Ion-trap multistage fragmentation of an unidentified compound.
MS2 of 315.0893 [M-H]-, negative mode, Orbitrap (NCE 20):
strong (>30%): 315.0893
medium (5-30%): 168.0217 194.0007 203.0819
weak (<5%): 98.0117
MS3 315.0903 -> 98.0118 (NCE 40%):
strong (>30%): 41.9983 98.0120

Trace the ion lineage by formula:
C17H16ClN2O2- -(C14H14Cl)-> C3H2N2O2-
Based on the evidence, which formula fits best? C17H17ClN2O2
Resolved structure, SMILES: CC(NC(=O)CNC(=O)c1cccc(Cl)c1)c1ccccc1
